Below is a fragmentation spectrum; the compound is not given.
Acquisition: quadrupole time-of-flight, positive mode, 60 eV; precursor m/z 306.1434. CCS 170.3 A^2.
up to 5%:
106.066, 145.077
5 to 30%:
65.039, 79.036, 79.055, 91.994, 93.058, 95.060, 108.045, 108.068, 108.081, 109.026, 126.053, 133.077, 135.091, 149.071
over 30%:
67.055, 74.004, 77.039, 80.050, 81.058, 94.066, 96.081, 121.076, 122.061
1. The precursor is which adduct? [M+H]+
2. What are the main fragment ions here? 149.071 C8H9N2O+, 126.053 C4H7F3N+, 121.076 C7H9N2+, 95.060 C5H7N2+, 77.039 C3H6FO+
3. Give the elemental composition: C13H18F3N3O2
4. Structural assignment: N(CC(C)(O)C(F)(F)F)C(=O)c1cnc(C)nc1C(C)C
